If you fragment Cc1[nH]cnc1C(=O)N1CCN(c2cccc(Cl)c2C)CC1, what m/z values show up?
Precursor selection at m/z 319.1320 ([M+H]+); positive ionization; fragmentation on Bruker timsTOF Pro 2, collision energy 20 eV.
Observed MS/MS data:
mid-size peaks (5 to 30%)	276.0905 [C14H15ClN3O+] 178.0983 [C9H12N3O+]
big peaks (over 30%)	319.1328 [C16H20ClN4O+] 211.1001 [C11H16ClN2+] 152.0824 [C7H10N3O+] 109.0400 [C5H5N2O+]
Ion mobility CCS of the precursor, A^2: 177.1
